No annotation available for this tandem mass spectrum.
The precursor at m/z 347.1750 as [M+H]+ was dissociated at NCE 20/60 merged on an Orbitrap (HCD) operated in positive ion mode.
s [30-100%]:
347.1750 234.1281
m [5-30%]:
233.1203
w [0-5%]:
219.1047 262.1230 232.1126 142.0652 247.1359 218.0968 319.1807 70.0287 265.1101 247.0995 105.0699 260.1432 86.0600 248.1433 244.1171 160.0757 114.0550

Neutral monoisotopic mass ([M+H]+): 347.1750 - 1.0073 = 346.1677 Da
Neutral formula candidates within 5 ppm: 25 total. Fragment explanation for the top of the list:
C14H23F5N2O2 -0.7 ppm, 94%
C22H22N2O2 -1.2 ppm, 99%
C13H24FN6O2P -1.5 ppm, 81%
C15H19FN8O +3.3 ppm, 95%
C10H25F2N6O3P -4.8 ppm, 81%
C22H22N2O2 explains m/z 114.0550 as C5H8NO2+, a fragment for which C15H19FN8O has no subformula.
Scoring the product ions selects C22H22N2O2 (mass error -1.2 ppm, RDBE 13).
Which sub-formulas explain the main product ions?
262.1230 C18H16NO+, loss of C4H7NO
234.1281 C17H16N+, loss of C5H7NO2
233.1203 C17H15N+, loss of C5H8NO2
219.1047 C16H13N+, loss of C6H10NO2
Possible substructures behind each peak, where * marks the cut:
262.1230 *C(=O)c1cc(-c2ccc(C)cc2)nc2c(C)cccc12
234.1281 *c1cc(-c2ccc(C)cc2)nc2c(C)cccc12
233.1203 *c1cc(-c2ccc(C)cc2)nc2c(C)cccc12
Structure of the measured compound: 8-methyl-2-(4-methylphenyl)-4-(4-morpholinylcarbonyl)quinoline, C22H22N2O2, Cc1ccc(-c2cc(C(=O)N3CCOCC3)c3cccc(C)c3n2)cc1.
